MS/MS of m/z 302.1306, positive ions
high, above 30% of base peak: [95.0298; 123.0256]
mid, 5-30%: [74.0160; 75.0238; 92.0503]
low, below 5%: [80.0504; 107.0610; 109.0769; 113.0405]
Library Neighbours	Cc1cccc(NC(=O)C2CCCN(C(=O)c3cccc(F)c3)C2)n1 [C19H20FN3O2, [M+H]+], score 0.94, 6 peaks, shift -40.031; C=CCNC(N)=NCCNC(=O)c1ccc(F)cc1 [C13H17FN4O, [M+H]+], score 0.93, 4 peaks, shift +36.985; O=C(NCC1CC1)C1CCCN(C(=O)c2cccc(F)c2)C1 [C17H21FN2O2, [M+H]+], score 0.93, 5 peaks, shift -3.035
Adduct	[M+H]+
Neutral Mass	301.1227
Formula	C16H16FN3O2
Fragments	123.0256 C7H4FO+, 95.0298 C6H4F+
Smiles	O=C(CCNC(=O)c1ccc(F)cc1)NCc1cccnc1
Name	3-[(4-fluorophenyl)formamido]-N-[(pyridin-3-yl)methyl]propanamide
Instrument	Bruker timsTOF Pro 2
Collision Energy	60 eV
Ccs	164.9
